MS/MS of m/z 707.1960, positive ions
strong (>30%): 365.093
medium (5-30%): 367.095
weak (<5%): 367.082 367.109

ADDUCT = [2M+Na]+
FORMULA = C18H18N2O3S
FRAGMENTS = 365.093 C18H18N2NaO3S+
INSTRUMENT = Bruker timsTOF Pro 2
COLLISION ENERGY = 60 eV
CCS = 255.5
